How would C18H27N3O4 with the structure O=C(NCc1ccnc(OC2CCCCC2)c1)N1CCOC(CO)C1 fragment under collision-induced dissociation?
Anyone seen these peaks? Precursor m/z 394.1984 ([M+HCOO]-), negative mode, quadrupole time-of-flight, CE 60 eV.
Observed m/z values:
# dominant (>30%)
98.061 / 176.107
# intermediate (5-30%)
86.062
Collision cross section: 200.3
